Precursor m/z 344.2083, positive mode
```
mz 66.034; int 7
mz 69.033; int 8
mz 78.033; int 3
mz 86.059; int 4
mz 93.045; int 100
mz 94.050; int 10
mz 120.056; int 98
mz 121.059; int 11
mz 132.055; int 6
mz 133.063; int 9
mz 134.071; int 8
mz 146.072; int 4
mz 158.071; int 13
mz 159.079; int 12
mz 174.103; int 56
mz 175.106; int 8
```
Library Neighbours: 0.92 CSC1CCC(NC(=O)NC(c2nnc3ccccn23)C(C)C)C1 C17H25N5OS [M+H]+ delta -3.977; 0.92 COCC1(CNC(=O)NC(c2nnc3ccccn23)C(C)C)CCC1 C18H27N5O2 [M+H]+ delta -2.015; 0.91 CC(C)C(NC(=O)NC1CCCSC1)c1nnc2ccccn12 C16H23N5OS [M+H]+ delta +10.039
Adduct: [M+H]+
Formula: C18H25N5O2
Fragments: 174.103 C10H12N3+; 158.071 C9H8N3+; 134.071 C7H8N3+; 132.055 C7H6N3+; 120.056 C6H6N3+; 93.045 C5H5N2+; 69.033 C4H5O+; 66.034 C4H4N+
Groups: amide, pyridine
Smiles: CC(C)C(NC(=O)CCCNC(=O)C1CC1)c1nnc2ccccn12
Instrument: Bruker timsTOF Pro 2
Collision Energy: 60 eV
Ccs: 180.6
